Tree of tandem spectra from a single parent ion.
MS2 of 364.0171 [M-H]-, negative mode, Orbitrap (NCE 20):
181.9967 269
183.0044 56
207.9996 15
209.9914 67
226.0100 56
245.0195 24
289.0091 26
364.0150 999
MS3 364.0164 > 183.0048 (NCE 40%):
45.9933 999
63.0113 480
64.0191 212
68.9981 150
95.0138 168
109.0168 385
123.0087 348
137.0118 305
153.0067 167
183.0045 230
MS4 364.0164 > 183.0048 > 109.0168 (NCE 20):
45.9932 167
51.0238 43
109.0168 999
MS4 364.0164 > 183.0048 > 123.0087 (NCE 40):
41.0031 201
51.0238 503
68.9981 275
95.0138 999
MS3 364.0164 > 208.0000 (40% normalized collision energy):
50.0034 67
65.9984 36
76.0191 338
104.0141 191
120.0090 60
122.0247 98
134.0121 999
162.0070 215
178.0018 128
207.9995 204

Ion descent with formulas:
C12H6N5O9- -(C6H3N3O4)-> C6H3N2O5- -(CNO3)-> C5H3NO2-
C12H6N5O9- -(C6H3N3O4)-> C6H3N2O5- -(N2O2)-> C6H3O3-
C12H6N5O9- -(C5H4N2O4)-> C7H2N3O5-
1. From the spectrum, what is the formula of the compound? C12H7N5O9
2. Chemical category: Phenols / Nitrophenols
3. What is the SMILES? O=C(NN=Cc1ccc([N+](=O)[O-])o1)c1cc([N+](=O)[O-])cc([N+](=O)[O-])c1O
4. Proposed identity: Nifursol
